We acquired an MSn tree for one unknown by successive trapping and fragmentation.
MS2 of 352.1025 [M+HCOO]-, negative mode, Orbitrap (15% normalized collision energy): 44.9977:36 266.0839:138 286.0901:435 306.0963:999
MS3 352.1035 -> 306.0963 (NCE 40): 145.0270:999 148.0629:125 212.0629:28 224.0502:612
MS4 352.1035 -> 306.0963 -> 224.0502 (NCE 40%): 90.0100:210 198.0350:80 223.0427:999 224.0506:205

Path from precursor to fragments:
C15H13F3N5O2- -(CH2O2)-> C14H11F3N5-
formula	C14H12F3N5
smiles	Fc1c(F)ccc(CCNc2ncnc3c2cnn3C)c1F
